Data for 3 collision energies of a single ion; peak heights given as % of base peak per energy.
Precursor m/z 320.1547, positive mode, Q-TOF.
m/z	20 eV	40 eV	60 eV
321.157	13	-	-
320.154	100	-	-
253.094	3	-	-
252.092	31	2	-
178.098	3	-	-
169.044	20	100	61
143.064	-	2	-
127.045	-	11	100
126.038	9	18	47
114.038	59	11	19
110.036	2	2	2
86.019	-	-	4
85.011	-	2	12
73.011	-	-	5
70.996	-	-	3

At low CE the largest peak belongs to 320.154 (C15H22N5OS+); by high CE, 127.045 (C6H9NS+) is largest.
Adduct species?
[M+H]+
Fragment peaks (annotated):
252.092 C10H14N5OS+; 169.044 C7H9N2OS+; 127.045 C6H9NS+; 126.038 C6H8NS+; 114.038 C5H8NS+
Formula:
C15H21N5OS
Tentative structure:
Cc1nc(C)c(CNC(=O)Nc2cnn(C(C)C3CC3)c2)s1
